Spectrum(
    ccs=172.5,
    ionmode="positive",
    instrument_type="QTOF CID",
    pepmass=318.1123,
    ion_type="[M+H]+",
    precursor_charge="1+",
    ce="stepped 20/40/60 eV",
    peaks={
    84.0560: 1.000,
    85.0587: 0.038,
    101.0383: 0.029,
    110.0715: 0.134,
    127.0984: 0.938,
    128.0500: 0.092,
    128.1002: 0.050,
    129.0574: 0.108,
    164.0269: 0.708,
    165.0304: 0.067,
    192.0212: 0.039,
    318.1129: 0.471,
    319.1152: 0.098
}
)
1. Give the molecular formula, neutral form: C15H16ClN5O
2. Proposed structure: CC(NC(=O)Cc1c[nH]c2cc(Cl)ccc12)c1nncn1C
